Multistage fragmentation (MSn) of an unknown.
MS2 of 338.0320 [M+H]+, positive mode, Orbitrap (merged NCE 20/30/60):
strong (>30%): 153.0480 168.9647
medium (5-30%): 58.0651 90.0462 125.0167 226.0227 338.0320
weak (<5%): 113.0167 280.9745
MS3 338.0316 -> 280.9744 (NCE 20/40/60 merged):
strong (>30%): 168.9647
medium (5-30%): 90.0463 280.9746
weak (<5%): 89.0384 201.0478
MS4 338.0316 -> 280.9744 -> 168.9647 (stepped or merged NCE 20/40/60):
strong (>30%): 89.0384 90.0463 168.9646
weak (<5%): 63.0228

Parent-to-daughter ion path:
C14H17BrN3S+ -(C3H7N)-> C11H10BrN2S+ -(C4H4N2S)-> C7H6Br+
Give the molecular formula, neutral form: C14H16BrN3S. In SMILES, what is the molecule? Brc1ccc(CNCCCSc2ncccn2)cc1. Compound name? N-(4-bromobenzyl)-3-(pyrimidin-2-ylsulfanyl)propan-1-amine.
